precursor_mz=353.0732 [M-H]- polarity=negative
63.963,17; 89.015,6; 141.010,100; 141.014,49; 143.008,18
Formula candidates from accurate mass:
C16H19ClN2O3S (0.0 ppm), C8H21Cl2FN6O2S (-0.9 ppm), C16H17Cl2FN4 (-2.7 ppm), C13H18F3N2O2PS (+7.4 ppm), C11H16ClF5N2O3 (+9.9 ppm); 126 CHNOPSFCl formulas within 10 ppm
Predicted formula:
C16H19ClN2O3S
What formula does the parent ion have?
C16H18ClN2O3S-
MS2 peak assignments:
63.963 O2S-
What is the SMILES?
CCCOc1cc(C)c(Cl)cc1S(=O)(=O)NCc1ccccn1
MS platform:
Bruker timsTOF Pro 2
Which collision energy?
60 eV
Collision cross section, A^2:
182.4
